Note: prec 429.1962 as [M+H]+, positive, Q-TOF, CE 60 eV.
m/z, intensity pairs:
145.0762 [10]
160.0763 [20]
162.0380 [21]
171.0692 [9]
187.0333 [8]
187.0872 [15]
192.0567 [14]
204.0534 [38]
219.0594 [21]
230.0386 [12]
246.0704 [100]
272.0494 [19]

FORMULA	C22H28N4O3S
SMILES	CC(C)(CNC(=O)Nc1nc(-c2ccc3c(c2)CCC(=O)N3)cs1)C1CCOCC1
NAME	1-[2-methyl-2-(oxan-4-yl)propyl]-3-[4-(2-oxo-1,2,3,4-tetrahydroquinolin-6-yl)-1,3-thiazol-2-yl]urea
